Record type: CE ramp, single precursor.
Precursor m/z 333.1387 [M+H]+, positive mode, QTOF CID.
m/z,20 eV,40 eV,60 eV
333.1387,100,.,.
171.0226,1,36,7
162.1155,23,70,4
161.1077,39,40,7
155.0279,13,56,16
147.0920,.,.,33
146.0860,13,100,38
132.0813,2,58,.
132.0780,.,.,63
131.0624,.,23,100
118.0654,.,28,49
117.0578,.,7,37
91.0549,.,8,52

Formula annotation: C16H20N4O2S. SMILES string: CN1CCN(S(=O)(=O)c2cnc3n2CCC3)Cc2ccccc21. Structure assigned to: 1-methyl-4-{5H,6H,7H-pyrrolo[1,2-a]imidazole-3-sulfonyl}-2,3,4,5-tetrahydro-1H-1,4-benzodiazepine.
